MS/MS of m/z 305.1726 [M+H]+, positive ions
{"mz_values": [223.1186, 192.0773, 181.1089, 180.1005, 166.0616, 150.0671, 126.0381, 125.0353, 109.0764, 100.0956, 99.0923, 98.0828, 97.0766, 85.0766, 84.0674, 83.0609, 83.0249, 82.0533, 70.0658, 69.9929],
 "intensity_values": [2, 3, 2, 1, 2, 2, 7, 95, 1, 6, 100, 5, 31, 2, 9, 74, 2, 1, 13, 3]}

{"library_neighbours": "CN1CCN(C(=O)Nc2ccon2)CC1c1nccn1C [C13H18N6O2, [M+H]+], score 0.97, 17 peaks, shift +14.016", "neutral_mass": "304.1648", "formula": "C14H20N6O2", "fragments": "192.0773 C9H10N3O2+, 125.0353 C5H5N2O2+, 99.0923 C5H11N2+, 97.0766 C5H9N2+, 83.0609 C4H7N2+, 70.0658 C4H8N+", "smiles": "C1CN(C(=O)Nc2cc(C)on2)CC(c2nccn2C)N1C", "name": "4-methyl-N-(5-methyl-1,2-oxazol-3-yl)-3-(1-methyl-1H-imidazol-2-yl)piperazine-1-carboxamide", "instrument": "Bruker timsTOF Pro 2", "collision_energy": "40 eV", "ccs": "167.1"}
